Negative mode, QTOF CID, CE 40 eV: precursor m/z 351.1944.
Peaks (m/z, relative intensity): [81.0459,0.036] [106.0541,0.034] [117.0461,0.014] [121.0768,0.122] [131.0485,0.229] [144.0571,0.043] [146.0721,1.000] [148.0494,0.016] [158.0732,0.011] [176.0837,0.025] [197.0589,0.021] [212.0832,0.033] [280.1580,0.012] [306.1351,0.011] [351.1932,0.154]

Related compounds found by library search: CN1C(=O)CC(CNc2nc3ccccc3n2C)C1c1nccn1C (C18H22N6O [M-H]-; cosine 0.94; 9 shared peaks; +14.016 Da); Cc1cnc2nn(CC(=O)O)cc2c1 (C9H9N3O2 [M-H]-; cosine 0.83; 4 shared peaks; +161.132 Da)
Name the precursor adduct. [M-H]-
What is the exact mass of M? 352.2012
Formulas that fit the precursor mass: C16H33FN2OS2 (-0.4 ppm), C19H24N6O (+1.5 ppm), C15H29FN2O6 (+2.0 ppm), C13H26F2N6O3 (-5.0 ppm), C18H31F3OS (-8.8 ppm); 37 CHNOPSFCl formulas within 10 ppm
What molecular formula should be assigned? C19H24N6O
The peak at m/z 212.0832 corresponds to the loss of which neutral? C7H13N3
Unsaturation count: 11
Give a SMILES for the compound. CCN1C(=O)CC(CNc2nc3ccccc3n2C)C1c1nccn1C
